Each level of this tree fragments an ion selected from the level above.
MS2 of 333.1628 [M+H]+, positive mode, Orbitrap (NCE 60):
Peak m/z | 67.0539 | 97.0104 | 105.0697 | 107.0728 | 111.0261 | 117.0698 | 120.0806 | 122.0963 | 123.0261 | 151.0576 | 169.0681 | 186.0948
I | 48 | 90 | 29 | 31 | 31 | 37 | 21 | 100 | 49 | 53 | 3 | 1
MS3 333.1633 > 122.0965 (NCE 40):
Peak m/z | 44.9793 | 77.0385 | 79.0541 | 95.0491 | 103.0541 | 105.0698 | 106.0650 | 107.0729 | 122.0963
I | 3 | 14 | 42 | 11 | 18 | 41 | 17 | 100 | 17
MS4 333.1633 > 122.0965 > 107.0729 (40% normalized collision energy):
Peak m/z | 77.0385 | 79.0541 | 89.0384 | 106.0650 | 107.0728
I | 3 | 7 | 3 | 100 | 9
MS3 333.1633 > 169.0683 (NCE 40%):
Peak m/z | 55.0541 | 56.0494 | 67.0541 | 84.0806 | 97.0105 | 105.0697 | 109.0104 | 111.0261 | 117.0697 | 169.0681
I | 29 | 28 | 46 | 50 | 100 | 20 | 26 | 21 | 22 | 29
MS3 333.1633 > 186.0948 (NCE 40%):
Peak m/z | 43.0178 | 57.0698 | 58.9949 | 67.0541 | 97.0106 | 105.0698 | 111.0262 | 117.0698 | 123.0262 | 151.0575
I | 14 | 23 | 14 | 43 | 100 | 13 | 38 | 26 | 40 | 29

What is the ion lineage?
C18H25N2O2S+ -(C10H13NO2S)-> C8H12N+ -(CH3)-> C7H9N+
C18H25N2O2S+ -(C9H12N2O)-> C9H13OS+
C18H25N2O2S+ -(C9H9NO)-> C9H16NOS+
1. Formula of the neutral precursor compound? C18H24N2O2S
2. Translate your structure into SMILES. Cc1ccc(NC(=O)NCCC(CCO)c2cccs2)cc1C
